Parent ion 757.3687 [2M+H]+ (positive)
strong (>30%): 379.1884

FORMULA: C20H22N6O2
INSTRUMENT: Bruker timsTOF Pro 2
COLLISION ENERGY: 20 eV
CCS: 255.9
